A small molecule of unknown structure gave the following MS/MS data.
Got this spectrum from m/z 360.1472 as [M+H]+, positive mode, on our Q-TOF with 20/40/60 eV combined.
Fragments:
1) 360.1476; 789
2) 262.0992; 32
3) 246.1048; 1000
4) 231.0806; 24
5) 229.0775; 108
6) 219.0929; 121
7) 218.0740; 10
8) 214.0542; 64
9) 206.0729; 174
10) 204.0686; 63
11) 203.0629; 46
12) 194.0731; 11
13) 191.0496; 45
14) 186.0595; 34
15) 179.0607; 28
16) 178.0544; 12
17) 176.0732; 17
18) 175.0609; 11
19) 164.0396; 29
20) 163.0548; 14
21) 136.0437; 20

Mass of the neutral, [M+H]+ basis: 360.1472 - 1.0073 = 359.1399 Da
67 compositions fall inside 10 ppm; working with C17H18FN5O3 (+1.5 ppm; RDBE 11).
Which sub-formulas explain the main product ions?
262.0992 C13H13FN3O2+, loss of C4H6N2O
246.1048 C13H13FN3O+, loss of C4H6N2O2
229.0775 C13H10FN2O+, loss of C4H9N3O2
206.0729 C10H9FN3O+, loss of C7H10N2O2
203.0629 C11H8FN2O+, loss of C6H11N3O2
Portions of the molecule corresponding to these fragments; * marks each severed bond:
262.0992 *C1CN(c2ncnc3c(F)c(OC)ccc23)CC1O
246.1048 *C1CN(c2ncnc3c(F)c(OC)ccc23)CC1*
Structure: COc1ccc2c(N3CC(O)C(Oc4cnn(C)c4)C3)ncnc2c1F (C17H18FN5O3).
